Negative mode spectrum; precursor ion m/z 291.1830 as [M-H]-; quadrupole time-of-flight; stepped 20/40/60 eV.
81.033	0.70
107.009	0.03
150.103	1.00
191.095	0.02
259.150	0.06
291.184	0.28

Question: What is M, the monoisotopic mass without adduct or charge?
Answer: 292.1899
Question: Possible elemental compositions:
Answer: C8H24N10S (-1.1 ppm), C15H24N4O2 (+1.2 ppm), C12H25FN4O3 (-2.7 ppm), C10H25ClN8 (+4.1 ppm), C14H29ClN2O2 (-5.1 ppm); 10 CHNOPSFCl formulas within 10 ppm
Question: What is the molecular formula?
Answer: C15H24N4O2
Question: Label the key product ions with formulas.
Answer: 150.103 C8H12N3-, 81.033 C5H5O-
Question: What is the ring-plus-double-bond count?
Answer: 6
Question: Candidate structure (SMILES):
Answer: COCC1(NC(=O)Nc2cnn(C(C)C3CC3)c2)CCC1
